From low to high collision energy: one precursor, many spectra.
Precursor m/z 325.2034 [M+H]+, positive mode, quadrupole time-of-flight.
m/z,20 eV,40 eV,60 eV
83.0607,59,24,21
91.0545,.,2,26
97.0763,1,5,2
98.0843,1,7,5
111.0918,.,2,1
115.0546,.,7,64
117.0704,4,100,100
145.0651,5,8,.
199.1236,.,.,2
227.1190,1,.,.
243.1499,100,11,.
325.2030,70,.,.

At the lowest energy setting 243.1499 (C15H19N2O+) is the base peak; at the highest, 117.0704 (C9H9+) is.
Write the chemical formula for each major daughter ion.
243.1499 C15H19N2O+; 117.0704 C9H9+; 115.0546 C9H7+; 91.0545 C7H7+; 83.0607 C4H7N2+
Formula:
C19H24N4O
Identify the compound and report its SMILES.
CN1CCN(C(=O)C2(c3ccccc3)CC2)CC1c1nccn1C
Identity:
1-methyl-2-(1-methyl-1H-imidazol-2-yl)-4-(1-phenylcyclopropanecarbonyl)piperazine
